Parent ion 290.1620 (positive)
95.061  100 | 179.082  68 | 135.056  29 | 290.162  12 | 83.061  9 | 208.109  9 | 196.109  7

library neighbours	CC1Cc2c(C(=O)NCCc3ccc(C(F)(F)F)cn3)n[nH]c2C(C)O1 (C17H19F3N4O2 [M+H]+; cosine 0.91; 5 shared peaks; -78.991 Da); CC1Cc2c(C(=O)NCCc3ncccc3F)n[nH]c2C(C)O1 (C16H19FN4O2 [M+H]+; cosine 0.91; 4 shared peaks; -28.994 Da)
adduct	[M+H]+
formula	C14H19N5O2
fragments	208.109 C10H14N3O2+; 179.082 C9H11N2O2+; 135.056 C7H7N2O+; 95.061 C5H7N2+; 83.061 C4H7N2+
smiles	Cc1n[nH]cc1CNC(=O)c1n[nH]c2c1CC(C)OC2C
name	rac-(5R,7S)-5,7-dimethyl-N-[(3-methyl-1H-pyrazol-4-yl)methyl]-1H,4H,5H,7H-pyrano[3,4-c]pyrazole-3-carboxamide
instrument	Bruker timsTOF Pro 2
collision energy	stepped 20/40/60 eV
